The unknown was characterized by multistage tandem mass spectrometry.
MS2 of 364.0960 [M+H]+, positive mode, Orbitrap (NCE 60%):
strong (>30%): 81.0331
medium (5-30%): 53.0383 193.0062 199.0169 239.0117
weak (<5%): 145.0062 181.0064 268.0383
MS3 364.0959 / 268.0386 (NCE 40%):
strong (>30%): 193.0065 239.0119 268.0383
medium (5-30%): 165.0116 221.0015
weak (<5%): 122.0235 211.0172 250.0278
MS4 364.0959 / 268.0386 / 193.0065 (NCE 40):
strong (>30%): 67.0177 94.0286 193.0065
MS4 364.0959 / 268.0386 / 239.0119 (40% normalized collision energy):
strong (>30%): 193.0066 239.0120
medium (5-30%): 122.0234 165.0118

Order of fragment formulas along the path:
C16H18N3O5S+, minus C6H8O gives C10H10N3O4S+, minus C2H5NO2 gives C8H5N2O2S+
C16H18N3O5S+, minus C6H8O gives C10H10N3O4S+, minus CH3N gives C9H7N2O4S+
FORMULA	C16H17N3O5S
SMILES	CCOC(=O)c1csc(NC(=O)C2CC(=O)N(Cc3ccco3)C2)n1
